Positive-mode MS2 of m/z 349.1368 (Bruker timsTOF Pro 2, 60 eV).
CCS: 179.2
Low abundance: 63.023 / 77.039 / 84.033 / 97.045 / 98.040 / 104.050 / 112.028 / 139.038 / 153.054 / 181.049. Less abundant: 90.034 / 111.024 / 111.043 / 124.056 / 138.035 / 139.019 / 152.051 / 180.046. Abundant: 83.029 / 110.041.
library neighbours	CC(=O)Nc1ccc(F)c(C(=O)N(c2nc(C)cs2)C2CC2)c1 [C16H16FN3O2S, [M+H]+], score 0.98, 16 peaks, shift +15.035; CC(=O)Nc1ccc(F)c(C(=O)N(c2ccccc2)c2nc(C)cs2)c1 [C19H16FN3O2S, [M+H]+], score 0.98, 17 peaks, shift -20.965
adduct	[M+H]+
candidate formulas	C19H22FO3P (+1.3 ppm), C18H18F2N2O3 (+2.8 ppm), C9H22ClFN6O5 (-8.3 ppm); 84 CHNOPSFCl formulas within 10 ppm
formula	C18H18F2N2O3
precursor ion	C18H19F2N2O3+
fragments	180.046 C9H7FNO2+; 152.051 C8H7FNO+; 139.019 C7H4FO2+; 138.035 C7H5FNO+; 111.024 C6H4FO+; 110.041 C6H5FN+; 90.034 C6H4N+; 83.029 C5H4F+
rdbe	10
smiles	CC(=O)Nc1ccc(F)c(C(=O)Nc2cc(F)ccc2OC(C)C)c1
name	5-acetamido-2-fluoro-N-[5-fluoro-2-(propan-2-yloxy)phenyl]benzamide
